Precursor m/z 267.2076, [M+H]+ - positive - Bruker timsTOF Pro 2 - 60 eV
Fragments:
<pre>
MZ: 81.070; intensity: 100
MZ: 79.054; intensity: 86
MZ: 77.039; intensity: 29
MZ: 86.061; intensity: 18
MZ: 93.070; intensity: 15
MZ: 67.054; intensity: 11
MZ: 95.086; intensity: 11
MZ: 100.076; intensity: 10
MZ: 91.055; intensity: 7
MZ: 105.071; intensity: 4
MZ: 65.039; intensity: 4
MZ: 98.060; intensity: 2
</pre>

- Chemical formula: C15H26N2O2
- Annotated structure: CNC(=O)C1CN(CC2C(C)=CCCC2C)CCO1
